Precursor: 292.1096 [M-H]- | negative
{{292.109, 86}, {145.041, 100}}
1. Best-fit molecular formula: C17H15N3O2
2. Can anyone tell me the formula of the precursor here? C17H14N3O2-
3. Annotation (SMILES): Cc1cccc(CNC(=O)c2nc3ccccc3c(=O)[nH]2)c1
4. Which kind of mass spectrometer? Bruker timsTOF Pro 2
5. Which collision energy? 20/40/60 eV combined
6. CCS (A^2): 177.8
